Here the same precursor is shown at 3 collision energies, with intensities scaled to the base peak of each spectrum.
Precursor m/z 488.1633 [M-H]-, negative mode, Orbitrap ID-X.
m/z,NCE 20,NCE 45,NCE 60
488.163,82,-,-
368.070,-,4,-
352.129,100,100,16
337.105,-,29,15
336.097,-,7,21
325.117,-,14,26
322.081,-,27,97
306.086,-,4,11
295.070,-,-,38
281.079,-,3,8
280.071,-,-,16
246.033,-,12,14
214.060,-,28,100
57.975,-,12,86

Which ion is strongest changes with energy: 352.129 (C19H18N3O4-) at the low end, 214.060 (C11H8N3O2-) at the high end.
{"fragments": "352.129 C19H18N3O4-, 336.097 C18H14N3O4-, 322.081 C17H12N3O4-, 306.086 C17H12N3O3-, 295.070 C16H11N2O4-, 280.071 C15H10N3O3-, 246.033 C11H8N3O2S-, 214.060 C11H8N3O2-", "formula": "C27H27N3O4S", "smiles": "COc1ccc(C2C3=C(CCCC3=O)Nc3[nH]c(SCc4ccc(C)cc4)nc(=O)c32)cc1OC"}
